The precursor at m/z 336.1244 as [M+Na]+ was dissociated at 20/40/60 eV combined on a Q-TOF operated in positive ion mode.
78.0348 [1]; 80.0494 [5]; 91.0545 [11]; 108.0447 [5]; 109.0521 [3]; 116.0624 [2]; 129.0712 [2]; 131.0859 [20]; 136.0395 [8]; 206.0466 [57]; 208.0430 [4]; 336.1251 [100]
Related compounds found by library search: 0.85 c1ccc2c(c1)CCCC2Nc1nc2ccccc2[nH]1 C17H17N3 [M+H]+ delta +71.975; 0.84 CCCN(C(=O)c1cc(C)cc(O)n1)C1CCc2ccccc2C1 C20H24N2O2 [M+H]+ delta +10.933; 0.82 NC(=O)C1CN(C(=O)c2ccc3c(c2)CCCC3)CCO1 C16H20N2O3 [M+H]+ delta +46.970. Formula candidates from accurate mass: C8H23N7O2S2 (-0.9 ppm), C15H23NO4S (+1.3 ppm), C16H19N5S (-3.0 ppm), C10H24ClN5O2S (+4.0 ppm); 33 CHNOPSFCl formulas within 10 ppm. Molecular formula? C15H23NO4S. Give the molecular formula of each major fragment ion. 208.0430 C10H10NO2S+; 206.0466 C5H13NNaO4S+; 131.0859 C10H11+; 91.0545 C7H7+. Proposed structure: COCC(CS(=O)(=O)NC1CCCc2ccccc21)OC. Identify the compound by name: 2,3-dimethoxy-N-(1,2,3,4-tetrahydronaphthalen-1-yl)propane-1-sulfonamide.
